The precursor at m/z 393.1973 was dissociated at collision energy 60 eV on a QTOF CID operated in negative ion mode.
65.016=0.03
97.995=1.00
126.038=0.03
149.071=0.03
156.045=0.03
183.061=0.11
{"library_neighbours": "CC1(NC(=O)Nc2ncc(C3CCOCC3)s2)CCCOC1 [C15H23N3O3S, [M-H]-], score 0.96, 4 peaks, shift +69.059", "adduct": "[M-H]-", "formula": "C19H30N4O3S", "groups": "methoxy; tertiary amine; urea; pyrrolidine; thiazole", "smiles": "c1nc(NC(=O)NC2CCCC2N2CCC(OC)C2)sc1C1CCOCC1"}
